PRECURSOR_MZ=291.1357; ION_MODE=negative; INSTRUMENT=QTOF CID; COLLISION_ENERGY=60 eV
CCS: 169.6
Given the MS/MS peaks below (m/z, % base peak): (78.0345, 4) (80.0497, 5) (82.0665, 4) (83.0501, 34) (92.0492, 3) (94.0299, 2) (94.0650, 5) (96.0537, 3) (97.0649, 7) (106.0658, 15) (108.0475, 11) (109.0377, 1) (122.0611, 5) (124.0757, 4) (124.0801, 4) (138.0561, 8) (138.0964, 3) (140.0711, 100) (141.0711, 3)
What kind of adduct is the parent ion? [M-H]-
Best-fit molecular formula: C15H20N2O4
Which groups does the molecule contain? carboxylic acid; amide
Annotated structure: C1(NC(=O)CCc2c(C)noc2C)CC(C(=O)O)C2CC12
